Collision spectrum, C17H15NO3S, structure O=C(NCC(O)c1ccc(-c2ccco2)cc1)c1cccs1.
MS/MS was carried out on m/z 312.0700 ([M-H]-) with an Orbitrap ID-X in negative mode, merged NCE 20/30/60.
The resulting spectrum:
41.9980  100 / 312.0689  84 / 228.0656  79 / 82.9954  57 / 200.0707  55 / 187.0390  22 / 168.0116  17 / 143.0495  16 / 84.0085  5 / 173.0597  4
